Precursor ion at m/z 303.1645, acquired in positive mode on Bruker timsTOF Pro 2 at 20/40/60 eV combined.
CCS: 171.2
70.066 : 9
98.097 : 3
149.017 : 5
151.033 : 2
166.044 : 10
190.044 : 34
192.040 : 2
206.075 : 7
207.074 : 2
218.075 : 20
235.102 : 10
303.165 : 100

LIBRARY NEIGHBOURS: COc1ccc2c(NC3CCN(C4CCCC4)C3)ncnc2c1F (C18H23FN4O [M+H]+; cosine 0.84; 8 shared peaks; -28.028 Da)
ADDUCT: [M+H]+
CANDIDATE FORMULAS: C17H28Cl2 (+1.4 ppm), C16H22N4S (+2.3 ppm), C14H24FN2O2P (+4.2 ppm), C18H20F2N2 (-7.4 ppm), C16H19FN4O (+9.7 ppm); 20 CHNOPSFCl formulas within 10 ppm
FORMULA: C16H22N4S
PRECURSOR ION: C16H23N4S+
DIAGNOSTIC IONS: 70.066 = pyrrolinium (proline/pyrrolidine immonium)
RDBE: 8
SMILES: C1CN(C2CCCC2)CC1Nc1ncnc2c(C)csc12
NAME: 1-cyclopentyl-N-{7-methylthieno[3,2-d]pyrimidin-4-yl}pyrrolidin-3-amine
